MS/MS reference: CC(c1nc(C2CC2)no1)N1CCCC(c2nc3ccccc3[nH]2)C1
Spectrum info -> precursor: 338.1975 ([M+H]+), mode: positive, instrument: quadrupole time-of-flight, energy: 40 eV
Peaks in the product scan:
84.0808	2
96.0809	5
110.0967	21
119.0604	4
145.0766	99
171.0923	37
183.0917	2
185.1079	5
228.1502	100
CCS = 180.7
